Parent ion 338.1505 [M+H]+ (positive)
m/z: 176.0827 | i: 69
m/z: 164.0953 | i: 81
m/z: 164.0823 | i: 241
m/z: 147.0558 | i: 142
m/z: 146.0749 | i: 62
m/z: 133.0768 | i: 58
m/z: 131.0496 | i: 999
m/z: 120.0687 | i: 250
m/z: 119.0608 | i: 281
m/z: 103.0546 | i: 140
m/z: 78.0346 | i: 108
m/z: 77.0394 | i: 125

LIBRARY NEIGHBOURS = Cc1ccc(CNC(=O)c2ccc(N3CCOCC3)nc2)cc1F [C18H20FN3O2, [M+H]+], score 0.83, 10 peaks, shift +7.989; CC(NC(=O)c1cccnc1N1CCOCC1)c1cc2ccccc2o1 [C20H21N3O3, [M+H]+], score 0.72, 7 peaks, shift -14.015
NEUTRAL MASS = 337.1426
CANDIDATE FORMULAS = C16H20FN3O4 (-1.7 ppm), C19H19N3O3 (+1.7 ppm), C15H23F3NO2P (+4.1 ppm), C19H22ClF2N (+6.9 ppm), C12H24N3O6P (+8.8 ppm); 48 CHNOPSFCl formulas within 10 ppm
FORMULA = C19H19N3O3
FRAGMENTS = 131.0496 C9H7O+, 120.0687 C7H8N2+, 119.0608 C7H7N2+
SMILES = O=C(NCc1cc2ccccc2o1)c1ccc(N2CCOCC2)nc1
INSTRUMENT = Bruker timsTOF Pro 2
COLLISION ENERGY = 60 eV
CCS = 193.7
